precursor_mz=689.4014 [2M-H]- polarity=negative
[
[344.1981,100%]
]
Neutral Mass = 345.2052
Formula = C19H27N3O3
Precursor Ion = C38H53N6O6-
Instrument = Bruker timsTOF Pro 2
Collision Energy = 20 eV
Ccs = 264.3
